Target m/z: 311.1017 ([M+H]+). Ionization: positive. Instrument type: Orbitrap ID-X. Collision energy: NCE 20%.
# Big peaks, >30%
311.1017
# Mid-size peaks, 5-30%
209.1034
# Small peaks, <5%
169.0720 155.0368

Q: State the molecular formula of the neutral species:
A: C12H15ClN6O2
Q: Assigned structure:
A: COc1nc(OC)nc(N2CC(Cn3cc(Cl)cn3)C2)n1
